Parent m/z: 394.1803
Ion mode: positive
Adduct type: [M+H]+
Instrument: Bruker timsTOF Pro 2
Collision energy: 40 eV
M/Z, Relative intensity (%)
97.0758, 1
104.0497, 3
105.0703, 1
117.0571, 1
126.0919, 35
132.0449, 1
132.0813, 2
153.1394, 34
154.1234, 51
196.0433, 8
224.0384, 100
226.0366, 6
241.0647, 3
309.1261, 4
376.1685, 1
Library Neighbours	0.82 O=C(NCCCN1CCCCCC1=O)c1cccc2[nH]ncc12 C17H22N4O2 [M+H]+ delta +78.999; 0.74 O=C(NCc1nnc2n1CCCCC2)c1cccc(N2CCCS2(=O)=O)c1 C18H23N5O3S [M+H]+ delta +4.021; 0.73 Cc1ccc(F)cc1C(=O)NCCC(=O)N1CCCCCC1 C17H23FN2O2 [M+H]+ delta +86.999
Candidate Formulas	C13H26F3N3O7 (+1.9 ppm), C19H27N3O4S (+2.0 ppm), C14H25ClF5N5 (+2.9 ppm), C15H31Cl2F2N3O2 (-7.9 ppm); 90 CHNOPSFCl formulas within 10 ppm
Formula	C19H27N3O4S
Smiles	CCC(CCNC(=O)c1cccc(N2CCCS2(=O)=O)c1)N1CCCC1=O
